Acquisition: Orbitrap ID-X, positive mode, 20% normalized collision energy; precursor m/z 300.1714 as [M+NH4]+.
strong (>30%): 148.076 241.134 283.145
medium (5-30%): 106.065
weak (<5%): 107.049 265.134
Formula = C17H18N2O2
Smiles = C(c1ccc(NC(C)=O)cc1)c1ccc(NC(C)=O)cc1
